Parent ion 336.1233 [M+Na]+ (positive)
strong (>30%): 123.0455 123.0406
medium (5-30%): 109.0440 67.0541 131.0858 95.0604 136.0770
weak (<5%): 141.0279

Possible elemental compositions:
C10H24ClN5O2S (+0.5 ppm), C16H16FN5O (+0.6 ppm), C9H24N5O3PS (+1.1 ppm), C15H23NO4S (-2.2 ppm); 32 CHNOPSFCl formulas within 10 ppm
Write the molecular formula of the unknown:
C15H23NO4S
Main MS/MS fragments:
136.0770 C8H10NO+, 123.0455 C7H7O2+, 67.0541 C5H7+
Compound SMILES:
Cc1cc(C)c(C(=O)N(C)C2CCCCC2S(C)(=O)=O)o1
Instrument:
Bruker timsTOF Pro 2
Collision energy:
60 eV
Collision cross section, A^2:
176.8
